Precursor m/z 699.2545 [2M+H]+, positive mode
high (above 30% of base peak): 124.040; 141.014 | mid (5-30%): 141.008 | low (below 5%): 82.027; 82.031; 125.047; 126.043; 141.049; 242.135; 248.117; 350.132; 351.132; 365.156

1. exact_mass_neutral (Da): 349.1238
2. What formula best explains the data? C17H17F2N3O3
3. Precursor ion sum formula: C34H35F4N6O6+
4. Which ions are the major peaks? 124.040 C6H6NO2+, 82.027 C4H4NO+
5. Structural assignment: Cc1noc(C)c1C(=O)N1CCN(C(=O)c2ccc(F)cc2F)CC1
6. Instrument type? Bruker timsTOF Pro 2
7. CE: 60 eV
8. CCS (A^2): 271.5
